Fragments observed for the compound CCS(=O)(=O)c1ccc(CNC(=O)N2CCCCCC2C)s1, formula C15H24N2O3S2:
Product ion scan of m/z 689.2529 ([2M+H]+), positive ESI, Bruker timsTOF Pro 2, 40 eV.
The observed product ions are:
114.128, 3
140.107, 35
345.130, 100
